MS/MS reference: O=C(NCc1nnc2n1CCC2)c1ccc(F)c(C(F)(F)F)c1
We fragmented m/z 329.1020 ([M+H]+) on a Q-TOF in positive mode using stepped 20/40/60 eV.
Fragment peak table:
(110.072, 4),(122.072, 19),(163.017, 30),(191.013, 54),(329.104, 100)
Ion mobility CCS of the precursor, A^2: 175.4
